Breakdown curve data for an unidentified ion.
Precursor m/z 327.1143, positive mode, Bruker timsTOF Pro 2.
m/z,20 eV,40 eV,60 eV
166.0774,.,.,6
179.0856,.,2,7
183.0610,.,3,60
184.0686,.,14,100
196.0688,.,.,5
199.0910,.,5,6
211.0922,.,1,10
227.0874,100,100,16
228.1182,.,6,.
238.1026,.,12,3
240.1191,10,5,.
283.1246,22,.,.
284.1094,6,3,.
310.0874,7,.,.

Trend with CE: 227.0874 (C15H12FO+) dominant early, 184.0686 (C13H9F+) dominant late.
1. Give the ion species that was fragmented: [M+H-NH3]+
2. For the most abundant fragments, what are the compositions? 283.1246 C17H16FN2O+, 238.1026 C16H13FN+, 227.0874 C15H12FO+, 211.0922 C15H12F+, 184.0686 C13H9F+, 183.0610 C13H8F+
3. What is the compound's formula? C18H18FN3O3
4. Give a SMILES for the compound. Cc1ccc(-c2ccc(C(=O)NC(C(N)=O)C(N)=O)c(F)c2)cc1C
